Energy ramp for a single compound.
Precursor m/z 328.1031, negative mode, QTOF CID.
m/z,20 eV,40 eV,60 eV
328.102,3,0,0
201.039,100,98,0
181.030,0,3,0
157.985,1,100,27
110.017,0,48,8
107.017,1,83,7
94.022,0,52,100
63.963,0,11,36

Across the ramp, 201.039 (C9H10FO2S-) is the base peak at the low end and 94.022 (C6H3F-) at the high end.
adduct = [M-H]-
fragments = 201.039 C9H10FO2S-, 157.985 C6H3FO2S-, 107.017 C3H7O2S-, 94.022 C6H3F-, 63.963 O2S-
formula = C15H20FNO4S
smiles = CC(C)S(=O)(=O)c1ccc(F)c(C(=O)NC2CCCOC2)c1
